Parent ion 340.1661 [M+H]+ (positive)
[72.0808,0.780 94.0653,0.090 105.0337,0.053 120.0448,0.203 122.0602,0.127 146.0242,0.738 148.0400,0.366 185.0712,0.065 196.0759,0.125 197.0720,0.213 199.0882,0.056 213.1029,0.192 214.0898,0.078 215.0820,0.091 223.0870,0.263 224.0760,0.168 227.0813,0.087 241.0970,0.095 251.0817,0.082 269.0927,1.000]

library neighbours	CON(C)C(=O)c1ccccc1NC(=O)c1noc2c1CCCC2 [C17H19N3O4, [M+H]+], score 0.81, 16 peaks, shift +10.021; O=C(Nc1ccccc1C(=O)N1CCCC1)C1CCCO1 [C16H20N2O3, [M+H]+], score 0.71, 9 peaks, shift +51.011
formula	C19H21N3O3
fragments	269.0927 C15H13N2O3+; 223.0870 C14H11N2O+; 213.1029 C13H13N2O+; 197.0720 C12H9N2O+; 148.0400 C8H6NO2+; 146.0242 C8H4NO2+; 120.0448 C7H6NO+; 72.0808 C4H10N+
smiles	O=C(Nc1ccccc1C(=O)N1CCCC1)c1noc2c1CCCC2
instrument	Bruker timsTOF Pro 2
collision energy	40 eV
ccs	183.3
